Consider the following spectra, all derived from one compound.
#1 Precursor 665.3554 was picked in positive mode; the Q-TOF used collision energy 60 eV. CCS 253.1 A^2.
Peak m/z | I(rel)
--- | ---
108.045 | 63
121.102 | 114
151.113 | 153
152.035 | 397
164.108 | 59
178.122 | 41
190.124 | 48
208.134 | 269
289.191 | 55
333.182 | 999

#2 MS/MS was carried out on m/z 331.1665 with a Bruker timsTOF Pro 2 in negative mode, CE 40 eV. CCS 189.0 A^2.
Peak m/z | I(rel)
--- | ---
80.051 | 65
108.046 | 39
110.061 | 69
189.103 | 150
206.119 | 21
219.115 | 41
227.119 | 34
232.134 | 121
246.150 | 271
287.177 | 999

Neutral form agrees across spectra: 332.1741 from 665.3554 as [2M+H]+, 332.1738 from 331.1665 as [M-H]-.
From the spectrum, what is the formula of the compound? C18H24N2O4. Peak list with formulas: from the [2M+H]+ precursor, 333.182 C18H25N2O4+, 208.134 C12H18NO2+, 152.035 C7H6NO3+, 151.113 C10H15O+, 121.102 C9H13+. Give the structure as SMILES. Cn1c(C(=O)O)ccc1C(=O)N1CC2(CCOCC2)C2CCCC21.
